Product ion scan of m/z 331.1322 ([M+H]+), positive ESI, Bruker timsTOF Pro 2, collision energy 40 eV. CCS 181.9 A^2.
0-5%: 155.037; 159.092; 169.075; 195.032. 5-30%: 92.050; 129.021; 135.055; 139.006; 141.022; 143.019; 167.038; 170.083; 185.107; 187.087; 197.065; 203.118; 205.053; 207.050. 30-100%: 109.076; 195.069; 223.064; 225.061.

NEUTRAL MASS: 330.1247
PRECURSOR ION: C17H20ClN4O+
FORMULA: C17H19ClN4O
GROUPS: amide; aniline nitrogen; pyridine; piperidine; aryl chloride
SMILES: C(=O)(Nc1cccc(C)n1)C1CCN(c2ccncc2Cl)CC1
